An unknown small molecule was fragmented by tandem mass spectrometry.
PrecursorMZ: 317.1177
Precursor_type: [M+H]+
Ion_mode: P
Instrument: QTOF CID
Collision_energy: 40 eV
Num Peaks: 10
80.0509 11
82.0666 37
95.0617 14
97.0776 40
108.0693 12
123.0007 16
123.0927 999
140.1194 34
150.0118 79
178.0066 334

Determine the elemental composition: C16H17ClN4O
Connectivity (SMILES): Cc1c(C(C)NC(=O)c2[nH]c3ccccc3c2Cl)cnn1C
